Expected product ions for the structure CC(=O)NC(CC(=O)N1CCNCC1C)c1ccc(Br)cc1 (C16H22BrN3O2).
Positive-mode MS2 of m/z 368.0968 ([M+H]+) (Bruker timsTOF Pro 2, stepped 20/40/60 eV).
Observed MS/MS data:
84.081 7
99.092 7
101.108 54
102.047 12
127.088 51
130.042 3
156.966 6
180.966 18
183.977 100
208.961 62
225.987 32
267.997 32
309.060 11
368.097 47
CCS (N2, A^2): 183.3
